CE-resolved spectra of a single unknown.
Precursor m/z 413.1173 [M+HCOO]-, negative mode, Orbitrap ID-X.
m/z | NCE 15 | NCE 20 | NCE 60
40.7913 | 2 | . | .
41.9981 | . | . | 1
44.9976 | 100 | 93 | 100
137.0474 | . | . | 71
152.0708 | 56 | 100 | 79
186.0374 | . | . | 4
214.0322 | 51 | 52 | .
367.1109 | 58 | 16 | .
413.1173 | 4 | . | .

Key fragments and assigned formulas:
367.1109 C20H19N2O3S-; 214.0322 C12H8NOS-
MolecularFormula:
C20H20N2O3S
Elucidated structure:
COc1cc(NC(=O)NCc2ccccc2-c2ccsc2)cc(OC)c1
